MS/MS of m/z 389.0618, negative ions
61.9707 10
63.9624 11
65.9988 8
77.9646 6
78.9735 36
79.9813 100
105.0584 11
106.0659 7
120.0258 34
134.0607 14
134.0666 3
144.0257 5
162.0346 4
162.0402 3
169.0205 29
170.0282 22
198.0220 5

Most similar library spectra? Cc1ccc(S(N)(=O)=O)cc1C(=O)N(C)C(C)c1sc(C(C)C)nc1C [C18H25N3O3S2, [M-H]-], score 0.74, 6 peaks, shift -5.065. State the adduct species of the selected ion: [M-H]-. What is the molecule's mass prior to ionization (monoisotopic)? 390.0686. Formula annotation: C18H15FN2O5S. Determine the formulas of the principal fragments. 170.0282 C7H8NO2S-; 79.9813 H2NO2S-; 78.9735 HNO2S-. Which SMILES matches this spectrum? Cc1ccc(S(N)(=O)=O)cc1C(=O)OCc1ncc(-c2ccc(F)cc2)o1. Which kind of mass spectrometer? Bruker timsTOF Pro 2. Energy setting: 60 eV. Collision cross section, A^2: 187.1.
